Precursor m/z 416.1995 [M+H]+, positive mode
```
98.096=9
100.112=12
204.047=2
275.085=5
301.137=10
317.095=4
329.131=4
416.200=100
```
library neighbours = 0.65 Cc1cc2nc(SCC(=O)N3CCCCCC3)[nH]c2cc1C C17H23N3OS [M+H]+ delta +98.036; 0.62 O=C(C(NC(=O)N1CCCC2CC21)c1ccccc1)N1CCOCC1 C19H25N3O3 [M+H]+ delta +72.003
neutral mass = 415.1930
formula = C22H29N3O3S
fragments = 301.137 C17H21N2OS+, 100.112 C6H14N+, 98.096 C6H12N+
smiles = O=C(CSc1cn(CC(=O)N2CCOCC2)c2ccccc12)N1CCCCCC1
instrument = Orbitrap ID-X
collision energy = NCE 20%
